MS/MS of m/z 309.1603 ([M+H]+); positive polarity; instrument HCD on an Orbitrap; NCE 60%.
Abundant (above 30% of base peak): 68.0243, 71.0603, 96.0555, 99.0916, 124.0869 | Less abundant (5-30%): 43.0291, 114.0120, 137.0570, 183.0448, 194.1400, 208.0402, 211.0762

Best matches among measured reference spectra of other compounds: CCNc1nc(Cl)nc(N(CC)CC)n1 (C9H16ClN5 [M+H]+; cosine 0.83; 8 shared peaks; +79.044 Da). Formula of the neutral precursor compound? C12H20N8S. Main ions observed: 194.1400 C9H16N5+, 114.0120 C3H4N3S+, 68.0243 C2H2N3+. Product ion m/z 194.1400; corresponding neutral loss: C3H5N3S. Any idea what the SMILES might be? CCNc1nc(N(CC)CC)nc(-n2cnc(SC)n2)n1. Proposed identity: N2,N2,N4-TRIETHYL-6-[3-(METHYLSULFANYL)-1H-1,2,4-TRIAZOL-1-YL]-1,3,5-TRIAZINE-2,4-DIAMINE.
